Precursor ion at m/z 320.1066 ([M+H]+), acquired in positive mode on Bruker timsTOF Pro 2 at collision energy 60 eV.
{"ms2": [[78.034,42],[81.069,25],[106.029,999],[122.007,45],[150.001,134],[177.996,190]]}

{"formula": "C15H17N3O3S", "groups": "amide, piperidine, furan, thiazole", "smiles": "CC1CCC(C(N)=O)CN1C(=O)c1csc(-c2ccco2)n1"}
